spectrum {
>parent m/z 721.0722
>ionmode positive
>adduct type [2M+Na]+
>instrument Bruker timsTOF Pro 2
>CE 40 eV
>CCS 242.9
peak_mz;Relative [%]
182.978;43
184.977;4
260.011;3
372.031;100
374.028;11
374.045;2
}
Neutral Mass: 349.0418
Formula: C14H14F3NO2S2
